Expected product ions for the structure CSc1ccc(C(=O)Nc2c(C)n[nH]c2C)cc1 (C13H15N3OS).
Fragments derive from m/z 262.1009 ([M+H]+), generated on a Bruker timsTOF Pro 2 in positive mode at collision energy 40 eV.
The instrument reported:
  77.039 <3.8>
  79.055 <13.2>
  95.061 <4.3>
  123.027 <28.2>
  135.998 <2.8>
  151.022 <100.0>
  153.019 <6.1>
  229.067 <2.5>
